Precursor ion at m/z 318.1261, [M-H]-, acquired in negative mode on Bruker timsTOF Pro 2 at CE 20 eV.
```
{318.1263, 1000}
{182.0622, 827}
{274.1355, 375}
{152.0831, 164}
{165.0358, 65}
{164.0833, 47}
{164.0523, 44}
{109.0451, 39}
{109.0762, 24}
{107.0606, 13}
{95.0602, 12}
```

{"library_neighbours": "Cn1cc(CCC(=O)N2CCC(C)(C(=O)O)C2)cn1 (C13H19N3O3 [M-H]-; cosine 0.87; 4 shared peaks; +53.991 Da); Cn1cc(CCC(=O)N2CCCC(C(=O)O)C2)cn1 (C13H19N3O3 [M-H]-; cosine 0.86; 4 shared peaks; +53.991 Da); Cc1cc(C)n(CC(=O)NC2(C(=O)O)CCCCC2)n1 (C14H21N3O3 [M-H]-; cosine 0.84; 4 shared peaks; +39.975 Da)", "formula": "C16H18FN3O3", "fragments": "274.1355 C15H17FN3O-, 182.0622 C9H9FNO2-, 152.0831 C7H10N3O-", "smiles": "c1(F)ccc(CC(NC(=O)Cn2nc(C)cc2C)C(=O)O)cc1"}
